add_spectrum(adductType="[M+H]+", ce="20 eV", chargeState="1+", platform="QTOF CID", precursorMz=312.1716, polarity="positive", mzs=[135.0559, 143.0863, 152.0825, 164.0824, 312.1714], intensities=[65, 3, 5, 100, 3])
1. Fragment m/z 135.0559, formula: C7H7N2O+
2. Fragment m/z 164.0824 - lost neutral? C10H12O
3. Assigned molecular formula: C18H21N3O2
4. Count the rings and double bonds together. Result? 10
5. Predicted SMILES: O=C(NCC1CCOC1c1ccccc1)c1n[nH]c2c1CCC2
6. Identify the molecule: N-{[(2S,3R)-2-phenyloxolan-3-yl]methyl}-1H,4H,5H,6H-cyclopenta[c]pyrazole-3-carboxamide
